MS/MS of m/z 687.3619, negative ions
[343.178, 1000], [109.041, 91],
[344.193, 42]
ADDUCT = [2M-H]-
NEUTRAL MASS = 344.1848
FORMULA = C18H24N4O3
FRAGMENTS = 343.178 C18H23N4O3-, 109.041 C5H5N2O-
RDBE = 9
GROUPS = amide; piperidine; pyrrolidine; pyrimidine
SMILES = Cc1nc(C(=O)NCC2CC3CCC(C2)N3C(=O)C2CC2)cc(=O)[nH]1
INSTRUMENT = Bruker timsTOF Pro 2
COLLISION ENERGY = 60 eV
CCS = 273.4
